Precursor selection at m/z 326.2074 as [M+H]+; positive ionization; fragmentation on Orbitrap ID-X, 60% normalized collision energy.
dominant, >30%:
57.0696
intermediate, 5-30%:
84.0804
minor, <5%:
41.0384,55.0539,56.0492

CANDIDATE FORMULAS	C16H27N3O4 (-0.1 ppm), C9H27N9O2S (-2.2 ppm), C9H24FN9O3 (+4.6 ppm); 11 CHNOPSFCl formulas within 5 ppm
FORMULA	C16H27N3O4
PRECURSOR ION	C16H28N3O4+
FRAGMENTS	84.0804 C5H10N+, 57.0696 C4H9+
DIAGNOSTIC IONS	84.0804 = tetrahydropyridinium (piperidine type); 57.0696 = butyl cation
SMILES	COCCN1C(=O)CN(C2CCN(C(=O)C(C)(C)C)CC2)C1=O
